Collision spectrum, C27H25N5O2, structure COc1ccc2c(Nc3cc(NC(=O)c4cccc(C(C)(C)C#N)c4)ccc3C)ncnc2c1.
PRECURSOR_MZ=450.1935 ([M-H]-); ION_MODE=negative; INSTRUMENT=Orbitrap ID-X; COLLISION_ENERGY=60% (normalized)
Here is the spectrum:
strong (>30%): 275.0560 291.0876 [C16H11N4O2-] 405.1208 420.1448 [C25H18N5O2-] 434.1604 [C26H20N5O2-]
medium (5-30%): 236.0818 247.0735 [C15H9N3O-] 263.0932 [C15H11N4O-] 264.0763 274.0603 [C16H8N3O2-] 289.0717 [C16H9N4O2-] 305.1029 [C17H13N4O2-] 393.1341 404.1162 407.1500 [C25H19N4O2-] 408.1564 [C25H20N4O2-] 416.1506 [C26H18N5O-] 419.1477 [C26H19N4O2-]
weak (<5%): 290.0797 [C16H10N4O2-]
